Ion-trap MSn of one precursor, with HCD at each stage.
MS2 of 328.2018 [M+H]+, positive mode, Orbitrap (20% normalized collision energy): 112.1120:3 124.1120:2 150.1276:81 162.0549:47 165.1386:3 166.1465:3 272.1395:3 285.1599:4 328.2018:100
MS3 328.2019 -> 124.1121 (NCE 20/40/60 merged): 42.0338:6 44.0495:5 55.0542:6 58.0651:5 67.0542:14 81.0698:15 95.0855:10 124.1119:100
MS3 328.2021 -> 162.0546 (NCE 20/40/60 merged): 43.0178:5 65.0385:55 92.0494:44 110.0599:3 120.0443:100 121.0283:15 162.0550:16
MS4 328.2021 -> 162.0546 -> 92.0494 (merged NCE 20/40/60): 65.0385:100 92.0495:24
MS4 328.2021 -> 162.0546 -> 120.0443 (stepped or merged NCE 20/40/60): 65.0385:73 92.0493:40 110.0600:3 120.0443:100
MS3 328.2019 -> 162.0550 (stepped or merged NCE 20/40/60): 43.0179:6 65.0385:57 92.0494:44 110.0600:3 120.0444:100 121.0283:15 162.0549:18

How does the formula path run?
C19H26N3O2+ -(C11H12N2O2)-> C8H14N+
C19H26N3O2+ -(C10H18N2)-> C9H8NO2+ -(C3H2O2)-> C6H6N+
C19H26N3O2+ -(C10H18N2)-> C9H8NO2+ -(C2H2O)-> C7H6NO+
What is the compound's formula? C19H25N3O2
Proposed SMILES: CC(=O)Nc1ccc(C(=O)N2CC(N3CC4CCCC4C3)C2)cc1
